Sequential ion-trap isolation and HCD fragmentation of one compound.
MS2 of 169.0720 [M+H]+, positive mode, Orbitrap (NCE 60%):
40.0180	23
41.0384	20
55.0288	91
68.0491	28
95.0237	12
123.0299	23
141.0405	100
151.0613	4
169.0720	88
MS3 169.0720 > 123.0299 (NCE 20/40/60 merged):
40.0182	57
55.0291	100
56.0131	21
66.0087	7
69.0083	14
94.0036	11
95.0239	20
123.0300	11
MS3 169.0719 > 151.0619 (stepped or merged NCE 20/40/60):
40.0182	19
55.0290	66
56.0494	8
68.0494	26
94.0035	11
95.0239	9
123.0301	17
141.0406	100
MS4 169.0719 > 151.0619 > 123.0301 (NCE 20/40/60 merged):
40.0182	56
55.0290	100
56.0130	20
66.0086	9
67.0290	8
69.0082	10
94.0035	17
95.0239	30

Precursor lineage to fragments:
C6H9N4O2+ -(C2H6O)-> C4H3N4O+
C6H9N4O2+ -(H2O)-> C6H7N4O+ -(C2H4)-> C4H3N4O+
Predicted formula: C6H8N4O2
Inferred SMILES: C1CN=C2N=C(C(=O)O)NN2C1
